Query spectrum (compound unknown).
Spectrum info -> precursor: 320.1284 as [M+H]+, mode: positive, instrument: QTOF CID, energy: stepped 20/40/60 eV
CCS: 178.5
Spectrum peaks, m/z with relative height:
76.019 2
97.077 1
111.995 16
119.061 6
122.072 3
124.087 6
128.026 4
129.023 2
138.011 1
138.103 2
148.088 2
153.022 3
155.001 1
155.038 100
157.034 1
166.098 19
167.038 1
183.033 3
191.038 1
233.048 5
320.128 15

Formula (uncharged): C15H18ClN5O. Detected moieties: aniline nitrogen; pyridine; morpholine; pyrimidine; aryl chloride. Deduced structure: CN(C)c1nccc(C2CN(c3ccc(Cl)cn3)CCO2)n1.
